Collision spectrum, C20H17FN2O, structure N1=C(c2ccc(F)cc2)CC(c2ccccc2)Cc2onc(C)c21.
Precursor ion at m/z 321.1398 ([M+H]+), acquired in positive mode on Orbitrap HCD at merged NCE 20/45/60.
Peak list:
Strong (> 30 %):
321.1398 [C20H18FN2O+]
Medium (5–30 %):
91.0539 [C7H7+]	103.0538 [C8H7+]	109.0445 [C7H6F+]	115.0539 [C9H7+]	121.0444 [C8H6F+]	131.0488	229.0773 [C13H10FN2O+]
Weak (≤ 5 %):
117.0695 [C9H9+]	122.0397 [C7H5FN+]	129.0696 [C10H9+]	133.0444 [C9H6F+]	148.0554 [C9H7FN+]	175.0664 [C10H8FN2+]	235.0918	252.1183	262.1028	280.1135
